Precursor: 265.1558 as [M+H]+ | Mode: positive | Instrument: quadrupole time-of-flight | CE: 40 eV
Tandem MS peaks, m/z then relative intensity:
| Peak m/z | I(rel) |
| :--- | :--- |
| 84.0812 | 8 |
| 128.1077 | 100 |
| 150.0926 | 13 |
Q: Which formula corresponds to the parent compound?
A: C14H20N2O3
Q: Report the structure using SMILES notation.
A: CC(C)(C(=O)Nc1ccc(O)cc1)N1CCOCC1
